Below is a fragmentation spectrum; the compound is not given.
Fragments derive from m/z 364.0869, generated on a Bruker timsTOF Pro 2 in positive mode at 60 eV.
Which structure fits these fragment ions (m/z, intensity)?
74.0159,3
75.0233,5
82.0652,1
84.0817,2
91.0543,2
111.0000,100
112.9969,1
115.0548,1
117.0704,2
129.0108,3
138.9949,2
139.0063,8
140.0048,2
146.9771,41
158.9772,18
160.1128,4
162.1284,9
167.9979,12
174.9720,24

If [M+H]+ is correct, the neutral compound is 364.0869 - 1.0073 = 363.0796 Da.
Mass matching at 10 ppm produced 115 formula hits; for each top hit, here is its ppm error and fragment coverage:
C13H16F2N3O5P +0.2 ppm, 98%
C19H19Cl2NO2 +0.9 ppm, 97%
C18H19ClNO3P +1.4 ppm, 98%
Coverage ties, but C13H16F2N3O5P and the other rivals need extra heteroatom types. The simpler C19H19Cl2NO2 is right (+0.9 ppm; RDBE 10).
Taking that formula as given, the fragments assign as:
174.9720 C7H5Cl2O+, loss of C12H15NO
162.1284 C11H16N+, loss of C8H4Cl2O2
160.1128 C11H14N+, loss of C8H6Cl2O2
158.9772 C7H5Cl2+, loss of C12H15NO2
146.9771 C6H5Cl2+, loss of C13H15NO2
111.0000 C6H4Cl+, loss of C13H16ClNO2
75.0233 C6H3+, loss of C13H17Cl2NO2
Structural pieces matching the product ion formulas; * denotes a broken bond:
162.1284 *N1CCC(c2ccccc2)CC1
160.1128 *N1CCC(c2ccccc2)CC1
158.9772 *C(*)c1ccc(Cl)c(Cl)c1
146.9771 *c1ccc(Cl)c(Cl)c1
Confirmed: c1(C2CCN(C(C(=O)O)c3ccc(Cl)c(Cl)c3)CC2)ccccc1 (C19H19Cl2NO2).
